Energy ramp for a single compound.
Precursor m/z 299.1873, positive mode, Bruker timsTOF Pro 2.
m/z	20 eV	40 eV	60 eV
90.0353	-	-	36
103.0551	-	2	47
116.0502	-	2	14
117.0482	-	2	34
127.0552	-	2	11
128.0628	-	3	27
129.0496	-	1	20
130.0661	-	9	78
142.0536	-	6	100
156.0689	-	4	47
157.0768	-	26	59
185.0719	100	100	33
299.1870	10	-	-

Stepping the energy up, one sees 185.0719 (C11H9N2O+) lose its lead to 142.0536 (C9H6N2+).
Anyone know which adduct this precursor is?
[M+H]+
Which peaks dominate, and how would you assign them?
185.0719 C11H9N2O+, 157.0768 C10H9N2+, 156.0689 C10H8N2+, 142.0536 C9H6N2+, 130.0661 C9H8N+, 116.0502 C8H6N+, 90.0353 C6H4N+
Proposed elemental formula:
C17H22N4O
Output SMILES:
Cc1cnn(-c2ccc(C(=O)N3CCC(N)CC3C)cc2)c1
Best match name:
2-methyl-1-[4-(4-methyl-1H-pyrazol-1-yl)benzoyl]piperidin-4-amine
